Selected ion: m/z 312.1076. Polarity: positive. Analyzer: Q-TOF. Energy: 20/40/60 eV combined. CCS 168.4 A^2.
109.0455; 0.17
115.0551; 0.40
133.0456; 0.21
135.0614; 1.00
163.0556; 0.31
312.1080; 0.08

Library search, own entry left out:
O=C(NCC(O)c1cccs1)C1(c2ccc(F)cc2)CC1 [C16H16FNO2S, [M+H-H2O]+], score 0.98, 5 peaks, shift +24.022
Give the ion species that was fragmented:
[M+H]+
What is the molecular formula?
C15H18FNO3S
Give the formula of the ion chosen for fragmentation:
C15H19FNO3S+
Assign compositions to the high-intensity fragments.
163.0556 C10H8FO+; 135.0614 C9H8F+; 133.0456 C9H6F+; 109.0455 C7H6F+
Canonical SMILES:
c1ccc(F)cc1C1(C(=O)NC2CCS(=O)(=O)C2C)CC1
